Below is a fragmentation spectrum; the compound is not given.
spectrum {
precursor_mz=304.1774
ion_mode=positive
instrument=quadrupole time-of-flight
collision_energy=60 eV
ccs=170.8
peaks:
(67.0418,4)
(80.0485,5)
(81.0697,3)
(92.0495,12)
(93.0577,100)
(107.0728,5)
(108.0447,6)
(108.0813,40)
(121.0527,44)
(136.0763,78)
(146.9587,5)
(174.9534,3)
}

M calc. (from [M+H]+): 304.1774 - 1.0073 = 303.1701 Da
Note: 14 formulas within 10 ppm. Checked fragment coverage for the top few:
C12H22FN5O3 -1.8 ppm, 97%
C15H21N5O2 +2.0 ppm, 97%
C10H22ClN9 +4.8 ppm, 97%
C10H19F2N9 -10.0 ppm, 97%
Fragment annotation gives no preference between C15H21N5O2 and C10H22ClN9; C15H21N5O2 is the formula (+2.0 ppm, RDBE 8).
Formulas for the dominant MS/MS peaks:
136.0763 C8H10NO+, loss of C7H12N4O
121.0527 C5H5N4+, loss of C10H17NO2
108.0813 C7H10N+, loss of C8H12N4O2
93.0577 C6H7N+, loss of C9H15N4O2
92.0495 C6H6N+, loss of C9H16N4O2
Q: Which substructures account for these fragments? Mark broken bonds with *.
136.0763 *C(=O)c1ccn(C)c1CC
108.0813 *c1ccn(C)c1CC
Output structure CCc1c(C(=O)N2CC(OC)C(c3c[nH]nn3)C2)ccn1C, formula C15H21N5O2.
